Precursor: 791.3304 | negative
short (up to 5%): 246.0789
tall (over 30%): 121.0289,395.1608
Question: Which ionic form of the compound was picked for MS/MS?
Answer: [2M-H]-
Question: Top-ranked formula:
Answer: C22H24N2O5
Question: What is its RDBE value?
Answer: 12
Question: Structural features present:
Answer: amide; lactam; phenol; methoxy; benzene ring
Question: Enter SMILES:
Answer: C1COc2cc(O)ccc2CN1C(=O)C1CC(=O)N(c2cc(C)ccc2OC)C1
Question: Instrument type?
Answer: Bruker timsTOF Pro 2
Question: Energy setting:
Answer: 40 eV
Question: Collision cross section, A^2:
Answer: 273.2
